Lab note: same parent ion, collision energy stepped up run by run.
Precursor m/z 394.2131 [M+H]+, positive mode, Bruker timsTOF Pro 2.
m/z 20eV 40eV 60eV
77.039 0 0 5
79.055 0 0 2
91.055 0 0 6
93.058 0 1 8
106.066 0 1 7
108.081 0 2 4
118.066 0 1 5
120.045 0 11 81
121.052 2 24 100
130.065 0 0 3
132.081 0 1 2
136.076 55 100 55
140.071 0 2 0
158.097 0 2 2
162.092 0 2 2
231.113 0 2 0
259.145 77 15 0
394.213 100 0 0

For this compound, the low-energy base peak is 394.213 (C23H28N3O3+) and the high-energy base peak is 121.052 (C7H7NO+).
- Label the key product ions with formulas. 259.145 C15H19N2O2+, 136.076 C8H10NO+, 121.052 C7H7NO+, 120.045 C7H6NO+
- Neutral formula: C23H27N3O3
- Output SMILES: COc1ccccc1N1CC(C(=O)N2CCCN(c3ccccc3)CC2)CC1=O
